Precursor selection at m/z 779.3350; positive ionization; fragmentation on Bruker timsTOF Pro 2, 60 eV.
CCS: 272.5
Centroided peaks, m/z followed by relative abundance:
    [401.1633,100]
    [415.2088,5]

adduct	[2M+Na]+
neutral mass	378.1726
formula	C18H26N4O3S
precursor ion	C36H52N8NaO6S2+
